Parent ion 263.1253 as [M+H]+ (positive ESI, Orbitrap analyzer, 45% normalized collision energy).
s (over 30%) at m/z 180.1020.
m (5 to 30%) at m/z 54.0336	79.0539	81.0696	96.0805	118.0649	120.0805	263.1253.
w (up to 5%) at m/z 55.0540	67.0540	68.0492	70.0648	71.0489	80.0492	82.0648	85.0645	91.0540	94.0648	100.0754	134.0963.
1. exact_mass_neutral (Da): 262.1178
2. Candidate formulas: C11H14N6O2 (+0.8 ppm), C6H17F3N6S (-2.8 ppm), C8H18ClF3N4 (+3.1 ppm), C16H19FS (-4.3 ppm), C10H18F4O3 (-4.5 ppm); 9 CHNOPSFCl formulas within 5 ppm
3. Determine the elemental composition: C11H14N6O2
4. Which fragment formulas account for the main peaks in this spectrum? 96.0805 C6H10N+, 85.0645 C5H9O+, 81.0696 C6H9+, 79.0539 C6H7+, 54.0336 C3H4N+
5. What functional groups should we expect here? carboxylic acid; piperidine
6. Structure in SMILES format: O=C(O)CC1CCCN(c2ccc3nnnn3n2)C1
